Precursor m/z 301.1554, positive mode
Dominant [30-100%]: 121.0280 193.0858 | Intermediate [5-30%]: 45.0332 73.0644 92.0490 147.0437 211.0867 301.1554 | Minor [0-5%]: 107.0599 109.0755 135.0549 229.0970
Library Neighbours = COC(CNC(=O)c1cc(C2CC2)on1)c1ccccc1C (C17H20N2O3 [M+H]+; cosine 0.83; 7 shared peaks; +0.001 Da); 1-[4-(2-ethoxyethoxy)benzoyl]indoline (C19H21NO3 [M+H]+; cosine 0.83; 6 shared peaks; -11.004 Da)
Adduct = [M+H]+
Candidate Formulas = C10H20N8OS (+0.2 ppm), C10H26ClN4O2P (-0.2 ppm), C11H26Cl2N4O (-0.8 ppm), C17H20N2O3 (+2.4 ppm); 14 CHNOPSFCl formulas within 5 ppm
Formula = C17H20N2O3
Fragments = 193.0858 C11H13O3+; 121.0280 C7H5O2+; 92.0490 C6H6N+; 73.0644 C4H9O+; 45.0332 C2H5O+
Groups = amide, benzene ring, pyridine
Smiles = O(CCOCC)c1ccc(C(=O)NCc2cccnc2)cc1
Instrument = Orbitrap ID-X
Collision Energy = NCE 45%
